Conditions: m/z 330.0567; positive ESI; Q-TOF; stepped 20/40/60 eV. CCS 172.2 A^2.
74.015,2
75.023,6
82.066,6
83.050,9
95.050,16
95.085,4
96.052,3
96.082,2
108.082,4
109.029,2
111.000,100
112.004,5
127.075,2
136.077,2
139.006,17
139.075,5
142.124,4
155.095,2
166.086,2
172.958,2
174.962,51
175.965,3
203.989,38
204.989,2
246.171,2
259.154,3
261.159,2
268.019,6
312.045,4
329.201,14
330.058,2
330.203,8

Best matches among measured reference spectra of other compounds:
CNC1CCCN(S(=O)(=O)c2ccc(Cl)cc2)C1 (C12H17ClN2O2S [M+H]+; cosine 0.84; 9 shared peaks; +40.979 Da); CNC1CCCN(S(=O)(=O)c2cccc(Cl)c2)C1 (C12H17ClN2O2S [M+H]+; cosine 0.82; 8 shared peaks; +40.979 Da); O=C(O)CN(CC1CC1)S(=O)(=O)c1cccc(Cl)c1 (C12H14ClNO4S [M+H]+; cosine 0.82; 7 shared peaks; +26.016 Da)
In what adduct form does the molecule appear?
[M+H-H2O]+
Monoisotopic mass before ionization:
347.0594
Based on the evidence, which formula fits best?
C14H18ClNO5S
Which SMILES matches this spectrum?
C1CC(C(CNS(=O)(=O)c2ccc(Cl)cc2)C(=O)O)CCO1
